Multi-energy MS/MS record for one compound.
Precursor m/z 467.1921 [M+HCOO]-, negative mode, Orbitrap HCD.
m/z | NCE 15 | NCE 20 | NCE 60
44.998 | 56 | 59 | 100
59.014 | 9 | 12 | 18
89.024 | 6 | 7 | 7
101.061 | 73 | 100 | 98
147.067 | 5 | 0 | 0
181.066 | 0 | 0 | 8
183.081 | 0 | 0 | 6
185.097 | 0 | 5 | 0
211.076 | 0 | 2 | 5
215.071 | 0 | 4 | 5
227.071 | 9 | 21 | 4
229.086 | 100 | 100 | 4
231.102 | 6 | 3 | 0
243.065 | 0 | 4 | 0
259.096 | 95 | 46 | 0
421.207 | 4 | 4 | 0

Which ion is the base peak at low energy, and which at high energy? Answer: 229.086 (C14H13O3-) and 44.998 (CHO2-), respectively.
Determine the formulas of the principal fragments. 259.096 C15H15O4-, 229.086 C14H13O3-, 101.061 C5H9O2-, 59.014 C2H3O2-, 44.998 CHO2-. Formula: C22H30O8. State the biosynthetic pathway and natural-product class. Terpenoids / Sesquiterpenoids / Germacrane sesquiterpenoids. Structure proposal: C=C1C(=O)OC2C=C(CO)CCC=C(CO)C(OC(C)=O)C(OC(=O)C(C)CC)C12.
